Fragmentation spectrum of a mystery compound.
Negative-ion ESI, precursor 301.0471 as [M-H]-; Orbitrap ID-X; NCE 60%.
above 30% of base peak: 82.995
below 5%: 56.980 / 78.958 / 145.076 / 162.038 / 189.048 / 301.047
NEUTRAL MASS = 302.0548
FORMULA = C15H14N2OS2
RDBE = 10
SMILES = c1csc(C(=O)Nc2sc3c(c2C#N)CCCCC3)c1
NAME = N-(3-cyano-5,6,7,8-tetrahydro-4H-cyclohepta[b]thiophen-2-yl)thiophene-2-carboxamide
